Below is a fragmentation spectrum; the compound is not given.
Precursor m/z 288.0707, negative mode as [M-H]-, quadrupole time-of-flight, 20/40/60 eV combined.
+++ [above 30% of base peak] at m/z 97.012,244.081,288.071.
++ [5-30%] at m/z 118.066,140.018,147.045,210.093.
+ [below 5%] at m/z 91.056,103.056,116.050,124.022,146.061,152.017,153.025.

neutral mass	289.0773
precursor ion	C15H14NO3S-
fragments	244.081 C14H14NOS-; 153.025 C7H7NOS-; 147.045 C9H7O2-; 140.018 C6H6NOS-; 124.022 C6H6NS-; 118.066 C8H8N-; 97.012 C5H5S-; 91.056 C7H7-
neutral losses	CO2 (carbon dioxide) to 244.081
formula	C15H15NO3S
rdbe	9
groups	carboxylic acid, amide, benzene ring, thiophene
name	(2R)-2-[(4-methylthiophen-3-yl)formamido]-3-phenylpropanoic acid
smiles	Cc1cscc1C(=O)NC(Cc1ccccc1)C(=O)O
